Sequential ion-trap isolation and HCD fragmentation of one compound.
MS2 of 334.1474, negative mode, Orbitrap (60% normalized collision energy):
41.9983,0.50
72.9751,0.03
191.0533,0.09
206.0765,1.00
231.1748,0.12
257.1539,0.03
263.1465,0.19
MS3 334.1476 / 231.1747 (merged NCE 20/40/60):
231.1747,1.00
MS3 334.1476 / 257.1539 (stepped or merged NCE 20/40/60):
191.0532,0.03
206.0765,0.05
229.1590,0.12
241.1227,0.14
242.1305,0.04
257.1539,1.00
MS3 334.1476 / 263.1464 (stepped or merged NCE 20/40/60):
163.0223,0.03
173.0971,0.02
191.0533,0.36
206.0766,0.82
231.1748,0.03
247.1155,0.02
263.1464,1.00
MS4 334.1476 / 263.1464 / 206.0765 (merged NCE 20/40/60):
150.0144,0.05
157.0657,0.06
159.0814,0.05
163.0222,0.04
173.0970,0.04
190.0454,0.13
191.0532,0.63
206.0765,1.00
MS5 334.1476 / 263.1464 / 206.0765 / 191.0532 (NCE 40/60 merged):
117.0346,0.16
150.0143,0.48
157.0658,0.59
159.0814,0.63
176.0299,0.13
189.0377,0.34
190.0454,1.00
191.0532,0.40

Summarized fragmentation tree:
C18H24NO3S-, minus C2HNO2S gives C16H23O-
C18H24NO3S-, minus CH3NOS gives C17H21O2-
C18H24NO3S-, minus C2HNO2 gives C16H23OS-, minus C4H9 gives C12H14OS-, minus CH3 gives C11H11OS-
{"adduct": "[M-H]-", "formula": "C18H25NO3S", "class": "Benzenoids > Benzene and substituted derivatives > Phenylpropanes", "smiles": "CC(C)(C)c1cc(CC2SC(=O)NC2=O)cc(C(C)(C)C)c1O"}
